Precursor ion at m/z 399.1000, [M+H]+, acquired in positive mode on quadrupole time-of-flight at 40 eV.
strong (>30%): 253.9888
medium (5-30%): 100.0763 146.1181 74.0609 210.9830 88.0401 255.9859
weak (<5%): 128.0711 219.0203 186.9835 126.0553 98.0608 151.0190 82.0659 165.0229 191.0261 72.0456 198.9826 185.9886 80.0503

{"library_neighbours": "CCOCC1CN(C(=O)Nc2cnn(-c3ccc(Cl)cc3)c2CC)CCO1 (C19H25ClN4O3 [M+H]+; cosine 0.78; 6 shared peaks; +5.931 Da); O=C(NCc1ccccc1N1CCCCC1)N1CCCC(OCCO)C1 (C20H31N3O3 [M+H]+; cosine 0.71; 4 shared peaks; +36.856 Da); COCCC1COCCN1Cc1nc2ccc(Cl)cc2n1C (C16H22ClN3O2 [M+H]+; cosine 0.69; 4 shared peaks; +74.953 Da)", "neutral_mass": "398.0912", "formula": "C17H20Cl2N4O3", "fragments": "253.9888 C10H6Cl2N3O+; 210.9830 C9H5Cl2N2+; 146.1181 C7H16NO2+; 100.0763 C5H10NO+; 74.0609 C3H8NO+", "smiles": "CCOCC1CN(C(=O)Nc2ccn(-c3ccc(Cl)cc3Cl)n2)CCO1"}
